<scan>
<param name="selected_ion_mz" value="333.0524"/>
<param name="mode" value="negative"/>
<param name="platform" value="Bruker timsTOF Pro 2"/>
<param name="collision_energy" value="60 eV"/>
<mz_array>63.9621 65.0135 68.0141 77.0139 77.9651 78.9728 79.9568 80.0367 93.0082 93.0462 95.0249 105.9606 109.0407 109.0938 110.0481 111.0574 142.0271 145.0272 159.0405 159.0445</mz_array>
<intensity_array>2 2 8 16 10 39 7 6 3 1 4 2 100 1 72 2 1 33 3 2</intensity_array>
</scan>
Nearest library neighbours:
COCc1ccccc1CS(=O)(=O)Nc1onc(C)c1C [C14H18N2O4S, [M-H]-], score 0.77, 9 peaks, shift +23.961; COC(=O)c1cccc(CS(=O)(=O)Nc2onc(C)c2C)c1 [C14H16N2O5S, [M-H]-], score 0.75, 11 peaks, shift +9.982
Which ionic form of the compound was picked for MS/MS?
[M-H]-
What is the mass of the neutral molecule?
334.0599
Formula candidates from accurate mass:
C13H13F3N2O3S (-0.7 ppm), C15H14ClF3O3 (+4.0 ppm), C12H19N2O3PS2 (+6.6 ppm), C17H13F2O3P (+7.9 ppm), C16H9F3N2O3 (+9.4 ppm); 108 CHNOPSFCl formulas within 10 ppm
Assigned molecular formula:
C13H13F3N2O3S
What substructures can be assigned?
sulfonamide, benzene ring, trifluoromethyl
SMILES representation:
Cc1noc(NS(=O)(=O)Cc2ccccc2C(F)(F)F)c1C
